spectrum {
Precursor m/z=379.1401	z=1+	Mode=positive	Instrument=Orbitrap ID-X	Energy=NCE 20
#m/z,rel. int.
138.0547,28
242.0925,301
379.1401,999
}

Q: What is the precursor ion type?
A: [M+H]+
Q: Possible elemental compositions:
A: C20H18N4O4 (0.0 ppm), C10H22ClF3N8S (-0.1 ppm), C13H23F4N2O4P (-0.9 ppm), C13H20F6N4S (+4.1 ppm), C10H19FN10O3S (-4.8 ppm); 62 CHNOPSFCl formulas within 5 ppm
Q: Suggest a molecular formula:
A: C20H18N4O4
Q: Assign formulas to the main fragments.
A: 242.0925 C13H12N3O2+
Q: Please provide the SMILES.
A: O=C(Nc1ccc2c(c1)OCO2)Nc1ccc2nc3n(c(=O)c2c1)CCCC3
Q: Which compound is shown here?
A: 3-(2H-1,3-BENZODIOXOL-5-YL)-1-{11-OXO-6H,7H,8H,9H,11H-PYRIDO[2,1-B]QUINAZOLIN-2-YL}UREA
